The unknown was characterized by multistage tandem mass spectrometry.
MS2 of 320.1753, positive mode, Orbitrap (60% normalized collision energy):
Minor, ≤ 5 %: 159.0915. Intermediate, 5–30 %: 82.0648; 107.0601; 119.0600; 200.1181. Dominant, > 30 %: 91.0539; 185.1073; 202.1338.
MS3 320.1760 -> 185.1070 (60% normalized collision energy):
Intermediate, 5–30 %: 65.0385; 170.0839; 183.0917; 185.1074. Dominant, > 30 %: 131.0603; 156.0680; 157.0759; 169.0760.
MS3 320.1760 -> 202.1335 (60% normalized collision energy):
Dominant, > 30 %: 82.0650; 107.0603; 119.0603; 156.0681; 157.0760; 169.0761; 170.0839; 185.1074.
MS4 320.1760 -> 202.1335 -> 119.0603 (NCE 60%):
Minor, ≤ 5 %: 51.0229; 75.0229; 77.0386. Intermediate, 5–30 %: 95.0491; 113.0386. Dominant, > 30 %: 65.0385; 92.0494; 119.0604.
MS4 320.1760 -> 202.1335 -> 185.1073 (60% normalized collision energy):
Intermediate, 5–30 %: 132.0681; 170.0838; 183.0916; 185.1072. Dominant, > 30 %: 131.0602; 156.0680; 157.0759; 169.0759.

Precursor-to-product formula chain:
C20H22N3O+ -(C8H9NO)-> C12H13N2+
C20H22N3O+ -(C8H6O)-> C12H16N3+ -(C5H9N)-> C7H7N2+
C20H22N3O+ -(C8H6O)-> C12H16N3+ -(H3N)-> C12H13N2+
Q: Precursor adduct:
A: [M+H]+
Q: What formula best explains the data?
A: C20H21N3O
Q: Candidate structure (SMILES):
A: C(=O)(Cc1ccccc1)N1CCC(c2nc3ccccc3[nH]2)CC1
